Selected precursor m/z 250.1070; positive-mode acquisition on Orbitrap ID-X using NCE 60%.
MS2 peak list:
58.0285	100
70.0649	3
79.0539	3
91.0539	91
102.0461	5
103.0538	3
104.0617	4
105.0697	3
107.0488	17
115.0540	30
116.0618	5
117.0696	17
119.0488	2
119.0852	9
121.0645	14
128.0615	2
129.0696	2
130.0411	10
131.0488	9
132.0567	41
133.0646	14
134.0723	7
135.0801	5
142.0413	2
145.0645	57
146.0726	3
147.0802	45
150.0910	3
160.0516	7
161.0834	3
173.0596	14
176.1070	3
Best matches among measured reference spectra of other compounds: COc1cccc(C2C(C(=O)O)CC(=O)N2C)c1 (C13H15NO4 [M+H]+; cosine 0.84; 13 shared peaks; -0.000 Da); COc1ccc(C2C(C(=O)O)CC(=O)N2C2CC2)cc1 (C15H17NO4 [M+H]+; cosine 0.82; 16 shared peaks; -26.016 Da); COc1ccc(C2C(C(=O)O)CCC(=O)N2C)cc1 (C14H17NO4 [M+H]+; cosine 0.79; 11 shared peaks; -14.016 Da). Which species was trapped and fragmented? [M+H]+. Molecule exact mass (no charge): 249.1001. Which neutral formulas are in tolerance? C11H17F2NOS (-0.7 ppm), C13H15NO4 (-1.5 ppm), C8H15F4NO3 (+3.7 ppm); 6 CHNOPSFCl formulas within 5 ppm. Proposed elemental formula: C13H15NO4. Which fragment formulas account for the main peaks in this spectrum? 145.0645 C10H9O+, 91.0539 C7H7+, 58.0285 C2H4NO+. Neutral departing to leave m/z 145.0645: C3H7NO3. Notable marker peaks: 91.0539 = benzyl/tropylium. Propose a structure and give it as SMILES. O(C)c1ccc(C2C(C(=O)O)CC(=O)N2C)cc1.
